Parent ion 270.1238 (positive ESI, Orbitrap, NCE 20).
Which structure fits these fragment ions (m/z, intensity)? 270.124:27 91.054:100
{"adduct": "[M+H]+", "neutral_mass": "269.1164", "formula": "C15H15N3O2", "groups": "amide, benzene ring, pyrimidine", "smiles": "C(NC(=O)c1cc(=O)[nH]c(C2CC2)n1)c1ccccc1"}
